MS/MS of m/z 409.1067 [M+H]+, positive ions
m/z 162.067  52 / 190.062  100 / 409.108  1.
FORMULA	C21H17ClN4O3
FRAGMENTS	190.062 C9H8N3O2+, 162.067 C8H8N3O+
SMILES	Cc1[nH]c2ccnn2c(=O)c1CC(=O)Nc1ccc(Oc2ccccc2Cl)cc1
INSTRUMENT	Bruker timsTOF Pro 2
COLLISION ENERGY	20 eV
CCS	196.9
